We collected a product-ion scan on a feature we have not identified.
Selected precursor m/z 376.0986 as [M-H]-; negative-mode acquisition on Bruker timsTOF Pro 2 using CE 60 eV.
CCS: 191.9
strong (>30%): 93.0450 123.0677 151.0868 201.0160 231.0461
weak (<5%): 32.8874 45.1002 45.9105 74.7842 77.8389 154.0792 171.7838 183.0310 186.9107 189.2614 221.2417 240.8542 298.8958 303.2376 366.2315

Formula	C17H19N3O5S
Smiles	O=C(O)c1cccc2c1N(S(=O)(=O)c1cnn(C3CCOCC3)c1)CC2
